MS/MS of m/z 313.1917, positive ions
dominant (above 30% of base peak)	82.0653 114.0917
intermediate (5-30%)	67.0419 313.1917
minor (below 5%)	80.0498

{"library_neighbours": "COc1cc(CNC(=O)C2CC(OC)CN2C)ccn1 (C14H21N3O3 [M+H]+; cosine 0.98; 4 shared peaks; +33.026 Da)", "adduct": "[M+H]+", "neutral_mass": "312.1838", "formula": "C19H24N2O2", "groups": "amide; methoxy; tertiary amine; benzene ring; pyrrolidine", "smiles": "COC1CC(C(=O)NCCc2ccc3ccccc3c2)N(C)C1", "instrument": "Bruker timsTOF Pro 2", "collision_energy": "20/40/60 eV combined", "ccs": "172.5"}
